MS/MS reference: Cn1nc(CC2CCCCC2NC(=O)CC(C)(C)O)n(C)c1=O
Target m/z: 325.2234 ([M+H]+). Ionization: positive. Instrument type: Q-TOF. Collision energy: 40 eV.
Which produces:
#mass	INTENSITY	Annotation
81.071	0.064	C6H9+
83.050	0.027	C5H7O+
126.067	1.000	C5H8N3O+
128.083	0.071	C5H10N3O+
140.083	0.032	C6H10N3O+
208.145	0.884	C11H18N3O+
251.152	0.029	C12H19N4O2+
